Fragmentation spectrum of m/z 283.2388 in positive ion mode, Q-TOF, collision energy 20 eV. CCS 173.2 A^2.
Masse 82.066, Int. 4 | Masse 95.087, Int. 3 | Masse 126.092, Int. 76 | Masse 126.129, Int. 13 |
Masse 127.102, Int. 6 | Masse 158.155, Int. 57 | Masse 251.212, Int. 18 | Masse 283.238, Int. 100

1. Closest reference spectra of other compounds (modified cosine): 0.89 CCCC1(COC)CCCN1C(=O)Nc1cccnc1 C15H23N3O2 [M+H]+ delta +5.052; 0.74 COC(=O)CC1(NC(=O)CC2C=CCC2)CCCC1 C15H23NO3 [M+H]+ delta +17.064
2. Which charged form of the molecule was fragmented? [M+H]+
3. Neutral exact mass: 282.2307
4. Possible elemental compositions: C16H30N2O2 (+2.8 ppm), C9H27FN8O (+8.3 ppm)
5. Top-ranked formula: C16H30N2O2
6. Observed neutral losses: CH4O (methanol) to 251.212
7. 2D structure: C1(N(C)C(=O)CC2CCNCC2)CC(C)(OC)C1(C)C
